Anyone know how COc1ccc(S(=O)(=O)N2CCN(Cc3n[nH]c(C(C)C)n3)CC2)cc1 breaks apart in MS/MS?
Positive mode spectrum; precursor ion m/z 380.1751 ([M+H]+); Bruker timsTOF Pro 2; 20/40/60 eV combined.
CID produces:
  77.039   3
  85.076   2
  97.077   16
  107.050   5
  121.065   4
  123.044   3
  124.087   20
  138.103   3
  140.106   2
  141.114   3
  153.114   12
  165.114   2
  167.129   19
  171.011   6
  179.129   9
  269.096   62
  380.176   100
